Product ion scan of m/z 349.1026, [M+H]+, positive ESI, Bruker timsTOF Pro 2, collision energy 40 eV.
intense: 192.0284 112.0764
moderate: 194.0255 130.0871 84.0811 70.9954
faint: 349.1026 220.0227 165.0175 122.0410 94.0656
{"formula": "C17H17FN2O3S", "smiles": "O=C(O)C1CCN(C(=O)Cc2csc(-c3ccc(F)cc3)n2)CC1"}
